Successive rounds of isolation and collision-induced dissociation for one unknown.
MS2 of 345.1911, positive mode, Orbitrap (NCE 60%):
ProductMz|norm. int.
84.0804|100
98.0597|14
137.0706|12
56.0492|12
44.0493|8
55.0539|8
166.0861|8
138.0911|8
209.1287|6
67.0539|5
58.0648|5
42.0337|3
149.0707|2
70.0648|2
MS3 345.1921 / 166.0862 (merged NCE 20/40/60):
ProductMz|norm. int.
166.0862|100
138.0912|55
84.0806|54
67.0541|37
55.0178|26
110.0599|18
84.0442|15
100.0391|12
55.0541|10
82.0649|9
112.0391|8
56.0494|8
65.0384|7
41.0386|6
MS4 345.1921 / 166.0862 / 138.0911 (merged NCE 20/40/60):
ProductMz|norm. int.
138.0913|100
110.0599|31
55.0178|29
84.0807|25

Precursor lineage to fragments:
C18H25N4O3+, minus C9H13N3O gives C9H12NO2+, minus CO gives C8H12NO+
Adduct: [M+H]+
Formula: C18H24N4O3
Smiles: CN1CC(C(=O)N2CCC(COc3ccc(C4CC4)nn3)C2)CC1=O
